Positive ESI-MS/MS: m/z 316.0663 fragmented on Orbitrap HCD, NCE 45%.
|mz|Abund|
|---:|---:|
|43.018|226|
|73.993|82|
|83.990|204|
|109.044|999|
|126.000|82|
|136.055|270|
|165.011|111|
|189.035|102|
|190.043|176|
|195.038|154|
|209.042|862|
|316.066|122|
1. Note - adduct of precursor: [M+H]+
2. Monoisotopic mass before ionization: 315.0590
3. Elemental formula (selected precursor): C14H11FN5OS+
4. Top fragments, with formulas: 109.044 C7H6F+
5. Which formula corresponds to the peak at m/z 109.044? C7H6F+
6. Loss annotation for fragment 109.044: C7H5N5OS
7. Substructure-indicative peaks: 109.044 = fluorobenzyl
8. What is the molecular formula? C14H10FN5OS
9. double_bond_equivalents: 12
10. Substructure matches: benzene ring; aryl fluoride
11. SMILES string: Cc1oncc1-c1nn2c(Cc3ccccc3F)nnc2s1
